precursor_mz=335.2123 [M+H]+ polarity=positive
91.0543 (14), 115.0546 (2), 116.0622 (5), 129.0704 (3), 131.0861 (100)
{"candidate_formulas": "C22H26N2O (+1.5 ppm), C19H27FN2O2 (-1.9 ppm), C14H27F5N2O (+2.0 ppm), C17H26F4N2 (+5.4 ppm), C19H30N2OS (-8.6 ppm); 19 CHNOPSFCl formulas within 10 ppm", "formula": "C22H26N2O", "groups": "lactam; secondary amine; benzene ring", "smiles": "O=C1CC(CNCc2ccc3c(c2)CCC3)CN1Cc1ccccc1", "instrument": "Bruker timsTOF Pro 2", "collision_energy": "40 eV", "ccs": "180.8"}
